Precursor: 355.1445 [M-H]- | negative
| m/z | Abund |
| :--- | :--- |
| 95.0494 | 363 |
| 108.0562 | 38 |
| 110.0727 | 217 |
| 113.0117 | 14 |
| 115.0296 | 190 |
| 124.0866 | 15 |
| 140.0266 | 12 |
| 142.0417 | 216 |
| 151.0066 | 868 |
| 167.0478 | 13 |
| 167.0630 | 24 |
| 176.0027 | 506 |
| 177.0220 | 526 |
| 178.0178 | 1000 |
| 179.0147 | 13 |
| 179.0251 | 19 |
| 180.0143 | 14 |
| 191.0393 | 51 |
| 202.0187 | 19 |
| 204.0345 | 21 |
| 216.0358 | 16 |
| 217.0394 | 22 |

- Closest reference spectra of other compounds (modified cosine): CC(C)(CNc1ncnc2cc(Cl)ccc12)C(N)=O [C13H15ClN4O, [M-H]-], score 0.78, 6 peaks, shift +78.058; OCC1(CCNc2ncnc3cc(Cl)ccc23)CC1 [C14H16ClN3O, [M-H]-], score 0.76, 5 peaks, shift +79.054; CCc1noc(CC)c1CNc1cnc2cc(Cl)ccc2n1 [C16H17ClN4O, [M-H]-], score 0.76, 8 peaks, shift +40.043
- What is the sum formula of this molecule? C18H21ClN6
- Product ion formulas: 191.0393 C10H8ClN2-; 178.0178 C8H5ClN3-; 177.0220 C9H6ClN2-; 176.0027 C8H3ClN3-; 142.0417 C8H4N3-; 110.0727 C5H8N3-; 108.0562 C5H6N3-; 95.0494 C4H5N3-
- Degrees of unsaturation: 11
- Propose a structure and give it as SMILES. Cc1cc(N2CCCC(Nc3ncnc4cc(Cl)ccc34)C2)n(C)n1
- MS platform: Bruker timsTOF Pro 2
- Energy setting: 60 eV
- Collision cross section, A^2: 189.9
